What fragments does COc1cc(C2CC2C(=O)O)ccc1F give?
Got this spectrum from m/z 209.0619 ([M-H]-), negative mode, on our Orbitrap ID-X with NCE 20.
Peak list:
m/z=95.0298 y=2 | m/z=101.0392 y=8 | m/z=111.0246 y=3 | m/z=115.0548 y=9 | m/z=119.0497 y=3 | m/z=121.0455 y=2 | m/z=129.0340 y=8 | m/z=133.0454 y=3 | m/z=133.0653 y=2 | m/z=135.0609 y=74 | m/z=137.0400 y=3 | m/z=147.0446 y=3 | m/z=150.0479 y=9 | m/z=165.0713 y=16 | m/z=179.0506 y=9 | m/z=209.0610 y=100
